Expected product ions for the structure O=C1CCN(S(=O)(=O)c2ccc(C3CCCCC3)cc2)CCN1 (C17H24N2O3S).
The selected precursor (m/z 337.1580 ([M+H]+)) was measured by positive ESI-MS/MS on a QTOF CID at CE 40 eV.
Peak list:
295.147 12%
283.150 8%
266.122 37%
223.080 41%
207.084 42%
202.033 17%
191.089 7%
187.124 48%
174.038 11%
159.118 100%
131.086 18%
125.006 16%
118.047 8%
117.070 19%
105.070 12%
98.060 62%
97.076 16%
97.045 23%
91.055 61%
77.038 7%
Ion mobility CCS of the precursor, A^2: 188.8
